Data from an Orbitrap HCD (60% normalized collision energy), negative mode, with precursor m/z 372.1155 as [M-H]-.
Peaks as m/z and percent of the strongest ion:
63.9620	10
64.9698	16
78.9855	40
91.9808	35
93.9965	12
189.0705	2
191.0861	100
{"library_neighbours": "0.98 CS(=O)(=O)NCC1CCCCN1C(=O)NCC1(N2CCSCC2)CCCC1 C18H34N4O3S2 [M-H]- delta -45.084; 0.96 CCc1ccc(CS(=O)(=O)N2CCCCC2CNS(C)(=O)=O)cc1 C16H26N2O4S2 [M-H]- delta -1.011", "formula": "C16H24ClN3O3S", "precursor_ion": "C16H23ClN3O3S-", "smiles": "CS(=O)(=O)NCC1CCCCN1C(=O)NCCc1ccc(Cl)cc1"}
